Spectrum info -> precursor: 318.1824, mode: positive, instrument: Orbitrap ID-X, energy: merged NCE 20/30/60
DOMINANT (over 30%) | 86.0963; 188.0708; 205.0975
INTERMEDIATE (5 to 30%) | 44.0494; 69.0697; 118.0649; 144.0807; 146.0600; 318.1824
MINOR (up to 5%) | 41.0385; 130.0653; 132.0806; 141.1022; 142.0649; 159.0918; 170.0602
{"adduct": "[M+H]+", "neutral_mass": "317.1739", "precursor_ion": "C17H24N3O3+", "fragments": "205.0975 C11H13N2O2+, 188.0708 C11H10NO2+, 86.0963 C5H12N+", "diagnostic_ions": "159.0918 = tryptophan immonium; 86.0963 = leucine/isoleucine immonium", "formula": "C17H23N3O3", "rdbe": "8", "class": "Organic acids and derivatives > Carboxylic acids and derivatives > Amino acids, peptides, and analogues", "groups": "carboxylic acid; amide; primary amine; benzene ring; indole", "smiles": "CCC(C)C(N)C(=O)NC(Cc1c[nH]c2ccccc12)C(=O)O", "name": "isoleucyltryptophan"}
